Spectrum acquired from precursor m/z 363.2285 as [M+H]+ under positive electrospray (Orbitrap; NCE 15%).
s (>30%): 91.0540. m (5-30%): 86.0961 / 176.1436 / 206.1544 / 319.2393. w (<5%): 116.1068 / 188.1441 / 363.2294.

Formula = C20H30N2O4
Smiles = CCCCC(C=O)NC(=O)C(CC(C)C)NC(=O)OCc1ccccc1
Name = calpeptin
